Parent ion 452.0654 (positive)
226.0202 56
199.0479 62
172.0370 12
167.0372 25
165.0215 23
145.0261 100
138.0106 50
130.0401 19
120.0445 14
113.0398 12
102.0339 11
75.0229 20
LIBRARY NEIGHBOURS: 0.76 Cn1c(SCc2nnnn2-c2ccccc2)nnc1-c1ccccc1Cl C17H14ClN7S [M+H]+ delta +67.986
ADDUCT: [M+H]+
NEUTRAL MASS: 451.0594
FORMULA: C18H13ClF3N7S
PRECURSOR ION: C18H14ClF3N7S+
GROUPS: thioether, benzene ring, trifluoromethyl, aryl chloride
SMILES: Cn1c(SCc2nnnn2-c2ccc(C(F)(F)F)cc2)nnc1-c1ccccc1Cl
INSTRUMENT: Orbitrap ID-X, MSn scans merged into one pseudo-MS2
COLLISION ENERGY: NCE 20/30/40/60 merged
